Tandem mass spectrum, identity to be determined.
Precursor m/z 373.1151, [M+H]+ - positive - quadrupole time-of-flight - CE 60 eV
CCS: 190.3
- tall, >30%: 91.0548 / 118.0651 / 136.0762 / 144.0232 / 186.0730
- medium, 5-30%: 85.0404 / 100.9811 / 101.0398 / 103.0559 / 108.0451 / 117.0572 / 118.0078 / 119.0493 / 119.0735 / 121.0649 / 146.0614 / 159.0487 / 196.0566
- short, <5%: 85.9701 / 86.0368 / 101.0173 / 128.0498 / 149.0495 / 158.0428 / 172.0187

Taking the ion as [M+H]+, the neutral mass is 373.1151 - 1.0073 = 372.1078 Da.
Considering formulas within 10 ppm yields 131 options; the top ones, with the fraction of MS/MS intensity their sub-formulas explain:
C18H20N4OS2 -0.1 ppm, 98%
C17H22ClFN2O2S +1.0 ppm, 99%
C20H15F3N2O2 -2.0 ppm, 98%
C15H18F2N4O3S +2.8 ppm, 100%
C15H21FN4O2S2 -3.2 ppm, 99%
Of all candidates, C15H18F2N4O3S explains the product ions best (+2.8 ppm, RDBE 8).
Formulas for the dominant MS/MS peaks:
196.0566 C10H8F2NO+, loss of C5H11N3O2S
186.0730 C9H10F2NO+, loss of C6H9N3O2S
136.0762 C8H10NO+, loss of C7H9F2N3O2S
128.0498 C9H6N+, loss of C6H13F2N3O3S
118.0651 C8H8N+, loss of C7H11F2N3O3S
118.0078 C2H4N3OS+, loss of C13H15F2NO2
100.9811 C2HN2OS+, loss of C13H18F2N2O2
86.0368 C2H4N3O+, loss of C13H15F2NO2S
Structure: CCCn1c(O)nnc1SC(C)C(=O)Nc1ccc(OC(F)F)cc1 (C15H18F2N4O3S).
